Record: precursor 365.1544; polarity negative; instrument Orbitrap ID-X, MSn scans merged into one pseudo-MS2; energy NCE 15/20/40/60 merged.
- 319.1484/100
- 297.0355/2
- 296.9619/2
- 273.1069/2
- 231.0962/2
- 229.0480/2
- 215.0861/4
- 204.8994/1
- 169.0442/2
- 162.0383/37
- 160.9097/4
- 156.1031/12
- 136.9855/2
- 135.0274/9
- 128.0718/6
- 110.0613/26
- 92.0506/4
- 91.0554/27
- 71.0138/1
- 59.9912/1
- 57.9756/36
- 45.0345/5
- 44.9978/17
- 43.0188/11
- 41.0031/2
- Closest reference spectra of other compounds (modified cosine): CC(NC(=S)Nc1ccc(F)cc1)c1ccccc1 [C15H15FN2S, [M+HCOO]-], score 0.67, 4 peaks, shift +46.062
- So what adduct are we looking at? [M+HCOO]-
- Which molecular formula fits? C17H24N2O2S
- Annotated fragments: 319.1484 C17H23N2O2S-, 162.0383 C9H8NS-, 110.0613 C6H8NO-, 91.0554 C7H7-, 57.9756 CNS-
- Structure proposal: CCOC(=O)C1CCN(C(=S)NCCc2ccccc2)CC1
